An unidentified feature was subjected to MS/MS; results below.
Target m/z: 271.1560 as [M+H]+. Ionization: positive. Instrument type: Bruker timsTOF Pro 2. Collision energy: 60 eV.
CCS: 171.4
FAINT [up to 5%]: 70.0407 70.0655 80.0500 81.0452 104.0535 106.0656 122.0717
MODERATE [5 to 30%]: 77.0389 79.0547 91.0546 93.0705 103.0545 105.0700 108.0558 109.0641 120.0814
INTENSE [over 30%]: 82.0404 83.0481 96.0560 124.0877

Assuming [M+H]+, what neutral mass results? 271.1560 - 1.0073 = 270.1487 Da.
Mass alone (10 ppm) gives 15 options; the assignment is C15H18N4O, error +2.5 ppm, RDBE 9.
Fragments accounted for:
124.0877 C6H10N3+, loss of C9H9NO
120.0814 C8H10N+, loss of C7H9N3O
105.0700 C8H9+, loss of C7H10N4O
96.0560 C4H6N3+, loss of C11H13NO
91.0546 C7H7+, loss of C8H12N4O
82.0404 C3H4N3+, loss of C12H15NO
77.0389 C6H5+, loss of C9H14N4O; phenyl
Which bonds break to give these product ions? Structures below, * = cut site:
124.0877 *c1nnc2n1CCCC2
120.0814 *Nc1ccc(C)c(C)c1
105.0700 *c1ccc(C)c(C)c1
Solution: N-(3,4-dimethylphenyl)-5H,6H,7H,8H-[1,2,4]triazolo[4,3-a]pyridine-3-carboxamide (C15H18N4O), SMILES C1CCCc2nnc(C(=O)Nc3ccc(C)c(C)c3)n21.
